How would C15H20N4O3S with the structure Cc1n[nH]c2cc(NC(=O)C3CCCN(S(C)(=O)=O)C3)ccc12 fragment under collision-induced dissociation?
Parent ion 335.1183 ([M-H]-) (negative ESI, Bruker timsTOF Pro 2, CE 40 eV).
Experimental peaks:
strong (>30%): 146.073 [C8H8N3-] 257.141 [C14H17N4O-]
medium (5-30%): 118.067 120.013 [C3H6NO2S-]
weak (<5%): 78.987 [CH3O2S-] 158.073 [C9H8N3-]
